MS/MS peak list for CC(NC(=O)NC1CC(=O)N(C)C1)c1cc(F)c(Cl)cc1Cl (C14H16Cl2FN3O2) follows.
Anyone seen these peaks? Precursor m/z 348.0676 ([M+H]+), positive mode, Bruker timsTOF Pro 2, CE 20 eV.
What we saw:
abundant (> 30 %)	98.0607 [C5H8NO+] / 115.0875 [C5H11N2O+]
less abundant (5–30 %)	158.0934 [C6H12N3O2+] / 190.9834 [C8H6Cl2F+] / 251.0155 [C9H10Cl2FN2O+] / 348.0687 [C14H17Cl2FN3O2+]
